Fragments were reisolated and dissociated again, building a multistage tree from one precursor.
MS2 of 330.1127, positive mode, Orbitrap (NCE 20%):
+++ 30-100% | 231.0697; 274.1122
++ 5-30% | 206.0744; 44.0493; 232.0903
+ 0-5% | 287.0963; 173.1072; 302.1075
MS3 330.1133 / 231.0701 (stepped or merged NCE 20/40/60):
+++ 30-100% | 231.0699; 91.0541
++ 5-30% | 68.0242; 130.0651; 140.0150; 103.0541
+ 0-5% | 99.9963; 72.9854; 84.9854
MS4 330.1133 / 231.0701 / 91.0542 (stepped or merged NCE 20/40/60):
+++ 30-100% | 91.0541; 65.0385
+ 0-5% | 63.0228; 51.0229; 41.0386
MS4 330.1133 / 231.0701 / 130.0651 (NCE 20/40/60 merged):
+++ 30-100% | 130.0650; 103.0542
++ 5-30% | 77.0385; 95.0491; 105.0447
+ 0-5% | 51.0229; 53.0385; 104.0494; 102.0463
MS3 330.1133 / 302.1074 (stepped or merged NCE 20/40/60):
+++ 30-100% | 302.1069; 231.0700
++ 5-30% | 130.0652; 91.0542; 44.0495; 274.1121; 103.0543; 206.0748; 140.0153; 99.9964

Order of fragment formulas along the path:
C14H16N7OS+, minus N2 gives C14H16N5OS+
Which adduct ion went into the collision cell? [M+H]+. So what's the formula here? C14H15N7OS. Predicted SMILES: CC(C(=O)Nc1nnc(CCc2ccccc2)s1)n1cnnn1.
